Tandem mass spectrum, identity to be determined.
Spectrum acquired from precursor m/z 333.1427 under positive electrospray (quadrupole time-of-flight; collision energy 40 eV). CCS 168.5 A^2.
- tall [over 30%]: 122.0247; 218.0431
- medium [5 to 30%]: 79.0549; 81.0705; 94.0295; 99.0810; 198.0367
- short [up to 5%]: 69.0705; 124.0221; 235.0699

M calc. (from [M+H]+): 333.1427 - 1.0073 = 332.1354 Da
formula_candidates=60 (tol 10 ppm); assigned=C15H19F3N2O3; error=+1.9 ppm; rdbe=6
Can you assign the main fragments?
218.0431 C9H7F3NO2+, loss of C6H13NO
99.0810 C6H11O+, loss of C9H9F3N2O2
81.0705 C6H9+, loss of C9H11F3N2O3
Give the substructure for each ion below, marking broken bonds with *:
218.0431 *C(=O)c1cccnc1OC(C)C(F)(F)F
99.0810 *CC1(CCO)CC1
81.0705 *CCC1(C*)CC1
Note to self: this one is CC(Oc1ncccc1C(=O)NCC1(CCO)CC1)C(F)(F)F, C15H19F3N2O3.
The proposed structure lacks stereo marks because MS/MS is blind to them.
